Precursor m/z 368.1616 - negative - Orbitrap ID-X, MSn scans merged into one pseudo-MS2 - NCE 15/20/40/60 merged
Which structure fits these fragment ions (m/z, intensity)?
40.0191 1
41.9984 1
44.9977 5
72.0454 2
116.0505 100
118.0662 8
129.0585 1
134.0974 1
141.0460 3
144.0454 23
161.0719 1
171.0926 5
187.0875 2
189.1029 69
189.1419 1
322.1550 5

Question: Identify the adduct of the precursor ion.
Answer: [M+HCOO]-
Question: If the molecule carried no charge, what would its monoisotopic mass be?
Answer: 323.1634
Question: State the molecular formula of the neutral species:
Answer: C19H21N3O2
Question: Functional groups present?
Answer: amide, urea, benzene ring
Question: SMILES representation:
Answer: N1(C(=O)NCc2ccccc2)c2ccccc2CC1C(=O)NCC
